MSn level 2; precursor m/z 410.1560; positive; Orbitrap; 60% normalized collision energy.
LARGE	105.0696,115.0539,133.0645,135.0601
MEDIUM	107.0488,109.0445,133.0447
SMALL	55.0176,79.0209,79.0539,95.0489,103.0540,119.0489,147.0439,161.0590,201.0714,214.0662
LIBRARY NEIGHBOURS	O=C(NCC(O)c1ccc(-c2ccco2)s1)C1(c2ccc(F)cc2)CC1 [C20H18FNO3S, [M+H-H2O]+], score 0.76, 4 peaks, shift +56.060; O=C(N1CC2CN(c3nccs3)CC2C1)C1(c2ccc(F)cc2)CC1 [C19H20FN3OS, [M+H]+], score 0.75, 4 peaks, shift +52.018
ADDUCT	[M+H]+
FORMULA	C24H21F2NO3
FRAGMENTS	135.0601 C9H8F+; 133.0645 C9H9O+; 133.0447 C9H6F+; 115.0539 C9H7+; 105.0696 C8H9+
CLASS	Organoheterocyclic compounds > Lactams > Beta lactams
GROUPS	lactam, phenol, alcohol, benzene ring, aryl fluoride
SMILES	O=C1C(CCC(O)c2ccc(F)cc2)C(c2ccc(O)cc2)N1c1ccc(F)cc1
NAME	Ezetimibe
